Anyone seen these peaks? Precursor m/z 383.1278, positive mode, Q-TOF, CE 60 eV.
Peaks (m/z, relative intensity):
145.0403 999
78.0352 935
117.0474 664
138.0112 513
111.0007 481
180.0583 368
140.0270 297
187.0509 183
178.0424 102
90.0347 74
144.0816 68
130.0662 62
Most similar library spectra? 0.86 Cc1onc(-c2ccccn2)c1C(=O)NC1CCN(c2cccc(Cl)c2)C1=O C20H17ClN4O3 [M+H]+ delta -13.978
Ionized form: [M+H]+
Monoisotopic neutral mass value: 382.1197
Candidate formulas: C10H22N8O4S2 (-0.1 ppm), C20H19ClN4O2 (+2.3 ppm), C14H24Cl2N4O4 (+8.0 ppm), C15H21F3N2O4S (+8.1 ppm); 148 CHNOPSFCl formulas within 10 ppm
Based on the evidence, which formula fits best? C20H19ClN4O2
Structure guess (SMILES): Cc1onc(-c2ccccn2)c1C(=O)NC1CCN(c2cccc(Cl)c2)C1
Which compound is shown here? N-[1-(3-chlorophenyl)pyrrolidin-3-yl]-5-methyl-3-(pyridin-2-yl)-1,2-oxazole-4-carboxamide
